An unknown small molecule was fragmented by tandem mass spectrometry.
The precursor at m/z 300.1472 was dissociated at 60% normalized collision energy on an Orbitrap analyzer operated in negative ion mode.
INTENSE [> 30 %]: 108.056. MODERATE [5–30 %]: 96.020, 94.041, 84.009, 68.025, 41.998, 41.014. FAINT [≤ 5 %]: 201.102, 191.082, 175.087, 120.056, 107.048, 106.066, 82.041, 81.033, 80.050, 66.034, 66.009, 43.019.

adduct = [M-H]-
neutral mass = 301.1539
precursor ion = C15H18N5O2-
fragments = 108.056 C5H6N3-; 96.020 C3H2N3O-; 84.009 C3H2NO2-; 68.025 C2H2N3-; 41.998 CNO-
diagnostic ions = 41.998 = cyanate
formula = C15H19N5O2
rdbe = 9
groups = amide; pyridine
smiles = CCc1cnccc1C(=O)NCC1CCC(c2ncn[nH]2)O1
